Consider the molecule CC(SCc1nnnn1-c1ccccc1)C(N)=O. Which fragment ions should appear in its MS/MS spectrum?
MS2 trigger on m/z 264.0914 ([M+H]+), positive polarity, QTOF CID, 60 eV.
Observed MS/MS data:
(77.0394) 100 <C6H5+>; (89.0390) 9; (90.0467) 3; (91.0430) 6; (91.0543) 7; (92.0500) 26; (104.0507) 63; (117.0586) 22; (119.0617) 25; (131.0610) 92; (145.0771) 7; (163.0316) 3
CCS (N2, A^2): 155.1
